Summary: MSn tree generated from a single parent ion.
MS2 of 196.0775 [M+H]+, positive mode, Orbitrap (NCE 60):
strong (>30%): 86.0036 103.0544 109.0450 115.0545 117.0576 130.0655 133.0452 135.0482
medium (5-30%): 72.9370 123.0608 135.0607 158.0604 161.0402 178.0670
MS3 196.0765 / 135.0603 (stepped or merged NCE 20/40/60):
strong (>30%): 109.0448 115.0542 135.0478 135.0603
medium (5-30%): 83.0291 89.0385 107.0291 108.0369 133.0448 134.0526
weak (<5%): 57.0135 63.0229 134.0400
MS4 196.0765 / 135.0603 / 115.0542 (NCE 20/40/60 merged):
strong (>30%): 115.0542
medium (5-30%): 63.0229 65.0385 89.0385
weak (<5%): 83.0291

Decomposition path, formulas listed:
C10H11FNO2+, minus CH3NO2 gives C9H8F+, minus FH gives C9H7+
{"formula": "C10H10FNO2", "smiles": "O=C(O)c1ccc(F)c2c1CNCC2"}
